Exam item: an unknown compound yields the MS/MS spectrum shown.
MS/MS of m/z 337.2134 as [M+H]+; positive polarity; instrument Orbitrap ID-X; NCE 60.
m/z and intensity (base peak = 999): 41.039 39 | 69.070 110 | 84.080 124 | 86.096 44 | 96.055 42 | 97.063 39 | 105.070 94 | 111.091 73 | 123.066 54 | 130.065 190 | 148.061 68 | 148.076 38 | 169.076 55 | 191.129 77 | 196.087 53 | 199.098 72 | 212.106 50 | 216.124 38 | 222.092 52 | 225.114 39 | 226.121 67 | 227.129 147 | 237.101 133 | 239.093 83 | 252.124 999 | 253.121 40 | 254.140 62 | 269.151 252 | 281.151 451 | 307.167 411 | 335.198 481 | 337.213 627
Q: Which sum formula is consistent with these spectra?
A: C19H24N6
Q: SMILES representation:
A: Cc1ccc(Nc2nc(N3CCCCC3)nc3c2cnn3C)c(C)c1
